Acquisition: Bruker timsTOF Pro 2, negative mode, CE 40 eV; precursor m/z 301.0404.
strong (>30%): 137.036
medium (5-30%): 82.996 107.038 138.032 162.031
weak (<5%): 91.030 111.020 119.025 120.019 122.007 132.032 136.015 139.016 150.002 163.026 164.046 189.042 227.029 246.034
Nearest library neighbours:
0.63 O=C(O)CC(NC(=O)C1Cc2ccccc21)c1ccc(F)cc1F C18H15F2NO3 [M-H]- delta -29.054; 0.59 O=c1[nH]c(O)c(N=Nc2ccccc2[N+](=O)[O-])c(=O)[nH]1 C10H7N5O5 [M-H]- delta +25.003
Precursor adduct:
[M-H]-
Best-fit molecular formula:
C13H10N4O3S
What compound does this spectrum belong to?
5-nitro-N-{[2-(thiophen-2-yl)-1,3-oxazol-4-yl]methyl}pyridin-2-amine
Structure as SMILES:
c1oc(-c2cccs2)nc1CNc1ccc([N+](=O)[O-])cn1
